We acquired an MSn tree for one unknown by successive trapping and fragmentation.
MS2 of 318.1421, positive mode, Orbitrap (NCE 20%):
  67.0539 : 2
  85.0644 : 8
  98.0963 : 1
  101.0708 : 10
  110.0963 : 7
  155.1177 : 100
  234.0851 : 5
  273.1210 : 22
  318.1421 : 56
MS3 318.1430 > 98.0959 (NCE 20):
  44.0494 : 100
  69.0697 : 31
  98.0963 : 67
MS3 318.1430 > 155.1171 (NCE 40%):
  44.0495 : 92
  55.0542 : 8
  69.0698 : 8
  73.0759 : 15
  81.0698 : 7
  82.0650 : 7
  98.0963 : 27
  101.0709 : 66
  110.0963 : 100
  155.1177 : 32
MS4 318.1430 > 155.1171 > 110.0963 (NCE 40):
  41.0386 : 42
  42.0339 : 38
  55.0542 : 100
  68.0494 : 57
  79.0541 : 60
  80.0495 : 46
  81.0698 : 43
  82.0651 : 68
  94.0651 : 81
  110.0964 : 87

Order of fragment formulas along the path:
C14H19F3N3O2+ -(C8H7F3N2O2)-> C6H12N+
C14H19F3N3O2+ -(C6H4F3NO)-> C8H15N2O+ -(CH3NO)-> C7H12N+
adduct	[M+H]+
formula	C14H18F3N3O2
smiles	NC(=O)CN1CCCC(COc2ncccc2C(F)(F)F)C1
